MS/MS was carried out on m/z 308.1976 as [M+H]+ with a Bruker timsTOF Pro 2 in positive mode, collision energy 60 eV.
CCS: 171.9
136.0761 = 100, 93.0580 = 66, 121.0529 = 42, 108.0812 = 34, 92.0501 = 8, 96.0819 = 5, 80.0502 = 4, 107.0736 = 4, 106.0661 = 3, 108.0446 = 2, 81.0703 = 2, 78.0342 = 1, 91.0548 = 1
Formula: C16H25N3O3
Smiles: CCc1c(C(=O)N2CCCC(O)(CC(=O)NC)C2)ccn1C
